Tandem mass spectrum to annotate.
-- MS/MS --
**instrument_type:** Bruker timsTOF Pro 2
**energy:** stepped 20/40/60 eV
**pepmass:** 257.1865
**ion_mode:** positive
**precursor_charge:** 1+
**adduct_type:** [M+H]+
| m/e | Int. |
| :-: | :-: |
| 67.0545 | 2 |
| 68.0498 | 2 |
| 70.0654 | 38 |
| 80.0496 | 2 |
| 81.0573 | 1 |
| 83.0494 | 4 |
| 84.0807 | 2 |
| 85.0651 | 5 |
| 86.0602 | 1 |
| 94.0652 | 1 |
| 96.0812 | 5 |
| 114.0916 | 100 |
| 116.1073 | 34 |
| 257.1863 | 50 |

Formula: C13H24N2O3
Rdbe: 3
Smiles: CC1COCC(C)N1C(=O)CNCC1CCCO1
